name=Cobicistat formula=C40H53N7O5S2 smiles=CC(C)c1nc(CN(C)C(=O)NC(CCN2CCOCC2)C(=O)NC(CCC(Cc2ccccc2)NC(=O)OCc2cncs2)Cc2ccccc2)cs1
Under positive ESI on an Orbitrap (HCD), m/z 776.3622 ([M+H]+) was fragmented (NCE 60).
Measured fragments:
strong (>30%): 98.005
medium (5-30%): 44.979 70.995 91.054 99.019 100.075 117.069 127.050 131.085 140.052
weak (<5%): 56.049 114.091 128.062 129.069 188.052 197.092
